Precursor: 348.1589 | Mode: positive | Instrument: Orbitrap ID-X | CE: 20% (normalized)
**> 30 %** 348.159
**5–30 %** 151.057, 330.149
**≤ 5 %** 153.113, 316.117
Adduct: [M+H]+
Candidate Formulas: C22H21NO3 (-1.5 ppm), C9H26ClN7O3S (+2.8 ppm), C15H27ClN3O2P (-3.8 ppm), C16H27Cl2N3O (-4.3 ppm); 29 CHNOPSFCl formulas within 5 ppm
Formula: C22H21NO3
Fragments: 330.149 C22H20NO2+
Neutral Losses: H2O (water) to 330.149
Rdbe: 13
Smiles: Cc1c(Cc2ccccc2)c(=O)oc2c3c(ccc12)OCN(C1CC1)C3
